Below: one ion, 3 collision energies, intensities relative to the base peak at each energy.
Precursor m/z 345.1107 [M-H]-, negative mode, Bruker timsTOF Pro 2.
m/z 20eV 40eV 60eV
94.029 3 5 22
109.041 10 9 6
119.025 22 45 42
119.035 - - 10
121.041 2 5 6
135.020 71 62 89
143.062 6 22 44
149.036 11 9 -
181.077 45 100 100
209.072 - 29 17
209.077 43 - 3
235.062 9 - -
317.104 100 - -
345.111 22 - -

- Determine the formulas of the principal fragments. 135.020 C6H3N2O2-, 119.025 C6H3N2O-, 94.029 C5H4NO-
- What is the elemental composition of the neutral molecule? C18H14N6O2
- Tentative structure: Cc1c(C(=O)Nc2ncccc2O)nnn1-c1cccc2ncccc12
